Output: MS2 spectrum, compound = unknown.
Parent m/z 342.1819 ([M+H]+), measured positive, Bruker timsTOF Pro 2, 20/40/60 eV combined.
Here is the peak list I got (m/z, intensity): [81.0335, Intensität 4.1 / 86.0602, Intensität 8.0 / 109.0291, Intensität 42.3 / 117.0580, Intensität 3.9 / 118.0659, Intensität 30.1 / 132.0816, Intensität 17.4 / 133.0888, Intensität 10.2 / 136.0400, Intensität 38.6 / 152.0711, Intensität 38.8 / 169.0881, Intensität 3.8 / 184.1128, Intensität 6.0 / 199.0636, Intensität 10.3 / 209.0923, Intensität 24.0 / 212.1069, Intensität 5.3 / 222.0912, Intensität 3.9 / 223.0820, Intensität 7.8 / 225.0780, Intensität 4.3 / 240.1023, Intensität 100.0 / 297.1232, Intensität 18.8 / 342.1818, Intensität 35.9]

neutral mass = 341.1739
precursor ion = C19H24N3O3+
fragments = 240.1023 C15H14NO2+; 152.0711 C8H10NO2+; 136.0400 C7H6NO2+; 118.0659 C8H8N+; 109.0291 C6H5O2+
formula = C19H23N3O3
rdbe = 10
groups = amide, aniline nitrogen, benzene ring, furan
name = N-ethyl-2-({2-[(2-methyl-2,3-dihydro-1H-indol-1-yl)methyl]furan-3-yl}formamido)acetamide
smiles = CCNC(=O)CNC(=O)c1ccoc1CN1c2ccccc2CC1C
